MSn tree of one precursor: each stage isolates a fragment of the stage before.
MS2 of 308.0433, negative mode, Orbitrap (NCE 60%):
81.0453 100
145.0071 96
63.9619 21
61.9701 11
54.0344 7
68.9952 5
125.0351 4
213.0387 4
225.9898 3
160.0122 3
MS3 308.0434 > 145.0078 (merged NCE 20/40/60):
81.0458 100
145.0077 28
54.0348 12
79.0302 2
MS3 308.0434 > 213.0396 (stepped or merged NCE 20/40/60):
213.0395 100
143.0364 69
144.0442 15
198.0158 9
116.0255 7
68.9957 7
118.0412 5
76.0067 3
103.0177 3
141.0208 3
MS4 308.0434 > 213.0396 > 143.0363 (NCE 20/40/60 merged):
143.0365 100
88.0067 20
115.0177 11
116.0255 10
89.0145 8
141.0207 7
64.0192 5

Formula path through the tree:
C9H9F3N5O2S- -(C5H4F3N3)-> C4H5N2O2S-
Ion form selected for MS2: [M-H]-. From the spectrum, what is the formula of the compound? C9H10F3N5O2S. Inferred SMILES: Cn1cc(S(=O)(=O)Nc2cn(C)nc2C(F)(F)F)cn1.
